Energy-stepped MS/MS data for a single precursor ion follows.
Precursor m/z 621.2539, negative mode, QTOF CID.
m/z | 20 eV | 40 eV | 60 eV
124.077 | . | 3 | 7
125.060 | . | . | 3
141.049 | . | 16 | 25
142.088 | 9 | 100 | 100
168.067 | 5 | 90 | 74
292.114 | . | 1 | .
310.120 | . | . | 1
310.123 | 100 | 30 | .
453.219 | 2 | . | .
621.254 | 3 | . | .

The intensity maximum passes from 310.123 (C14H20N3O3S-) at low energy to 142.088 (C7H12NO2-) at high energy.
Adduct	[2M-H]-
Formula	C14H21N3O3S
Smiles	CCc1nc(NC(=O)NC2CCC(C(=O)O)CC2)sc1C
